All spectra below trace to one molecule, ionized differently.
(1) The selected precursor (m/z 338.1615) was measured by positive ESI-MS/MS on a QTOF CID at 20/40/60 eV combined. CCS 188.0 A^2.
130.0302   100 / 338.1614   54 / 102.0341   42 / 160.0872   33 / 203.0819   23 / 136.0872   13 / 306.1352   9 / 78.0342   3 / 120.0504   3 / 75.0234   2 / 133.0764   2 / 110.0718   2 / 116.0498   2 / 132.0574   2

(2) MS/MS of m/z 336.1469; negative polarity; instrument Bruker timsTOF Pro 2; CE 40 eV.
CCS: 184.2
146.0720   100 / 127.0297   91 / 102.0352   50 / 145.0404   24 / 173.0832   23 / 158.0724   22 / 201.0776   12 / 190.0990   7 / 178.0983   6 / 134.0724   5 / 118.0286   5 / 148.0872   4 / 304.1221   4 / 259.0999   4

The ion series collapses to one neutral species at 337.1542 from 338.1615 as [M+H]+; 337.1542 from 336.1469 as [M-H]-.
Q: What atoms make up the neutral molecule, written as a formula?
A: C18H19N5O2
Q: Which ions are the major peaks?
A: from the [M+H]+ precursor, 203.0819 C11H11N2O2+, 160.0872 C9H10N3+, 136.0872 C7H10N3+, 130.0302 C8H4NO+, 102.0341 C7H4N+
Q: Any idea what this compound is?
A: 4-[(2S,4R)-2-(3-cyclopropyl-1H-1,2,4-triazol-5-yl)-4-methoxypyrrolidine-1-carbonyl]benzonitrile
Q: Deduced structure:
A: COC1CC(c2nc(C3CC3)n[nH]2)N(C(=O)c2ccc(C#N)cc2)C1
